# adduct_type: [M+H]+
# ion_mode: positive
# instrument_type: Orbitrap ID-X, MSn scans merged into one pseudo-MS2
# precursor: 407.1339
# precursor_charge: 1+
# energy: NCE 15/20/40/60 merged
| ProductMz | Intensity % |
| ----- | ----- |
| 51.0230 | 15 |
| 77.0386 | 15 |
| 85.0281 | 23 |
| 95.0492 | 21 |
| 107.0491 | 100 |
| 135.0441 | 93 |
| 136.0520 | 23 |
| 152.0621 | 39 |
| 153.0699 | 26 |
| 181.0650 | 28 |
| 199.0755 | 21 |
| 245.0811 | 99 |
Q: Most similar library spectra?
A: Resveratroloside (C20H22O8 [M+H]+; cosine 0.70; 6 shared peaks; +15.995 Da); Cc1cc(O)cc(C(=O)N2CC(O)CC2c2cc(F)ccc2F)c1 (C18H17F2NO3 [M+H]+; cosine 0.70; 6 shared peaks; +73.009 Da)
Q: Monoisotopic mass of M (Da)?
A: 406.1264
Q: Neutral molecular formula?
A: C20H22O9
Q: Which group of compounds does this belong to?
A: Stilbenes / Stilbene glycosides
Q: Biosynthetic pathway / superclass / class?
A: Shikimates and Phenylpropanoids / Stilbenoids / Monomeric stilbenes
Q: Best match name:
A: Astringin
Q: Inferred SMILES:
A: OCC1OC(Oc2cc(O)cc(C=Cc3ccc(O)c(O)c3)c2)C(O)C(O)C1O
Q: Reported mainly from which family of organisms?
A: Pinaceae
